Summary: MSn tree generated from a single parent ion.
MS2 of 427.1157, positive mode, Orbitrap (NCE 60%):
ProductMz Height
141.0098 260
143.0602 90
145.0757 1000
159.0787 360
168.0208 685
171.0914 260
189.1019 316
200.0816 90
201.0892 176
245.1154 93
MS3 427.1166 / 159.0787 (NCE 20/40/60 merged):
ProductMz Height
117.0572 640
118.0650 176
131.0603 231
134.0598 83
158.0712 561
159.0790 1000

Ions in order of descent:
C21H20ClN4O4+, minus C12H11ClNO4 gives C9H9N3+
Adduct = [M+H]+
Formula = C21H19ClN4O4
Smiles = C1COCCN1c1ccc(-c2noc(CN3C(=O)COc4ccc(Cl)cc43)n2)cc1
Name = 6-CHLORO-4-({3-[4-(MORPHOLIN-4-YL)PHENYL]-1,2,4-OXADIAZOL-5-YL}METHYL)-3,4-DIHYDRO-2H-1,4-BENZOXAZIN-3-ONE
